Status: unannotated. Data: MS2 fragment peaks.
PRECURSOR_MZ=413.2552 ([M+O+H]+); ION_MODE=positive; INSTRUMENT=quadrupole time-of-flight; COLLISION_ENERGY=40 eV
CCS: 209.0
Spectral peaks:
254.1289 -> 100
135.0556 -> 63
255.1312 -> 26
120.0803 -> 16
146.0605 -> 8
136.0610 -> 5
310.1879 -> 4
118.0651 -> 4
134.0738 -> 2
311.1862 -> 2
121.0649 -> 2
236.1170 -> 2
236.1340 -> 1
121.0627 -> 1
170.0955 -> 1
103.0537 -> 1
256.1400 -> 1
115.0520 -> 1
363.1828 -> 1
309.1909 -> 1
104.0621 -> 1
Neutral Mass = 396.2525
Precursor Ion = C23H33N4O3+
Fragments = 254.1289 C15H16N3O+, 146.0605 C9H8NO+, 135.0556 C7H7N2O+, 120.0803 C8H10N+, 118.0651 C8H8N+
Formula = C23H32N4O2
Smiles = CC(C)(C)n1nc(C(=O)NCc2ccccc2CN2CCC(O)C2)cc1C1CC1
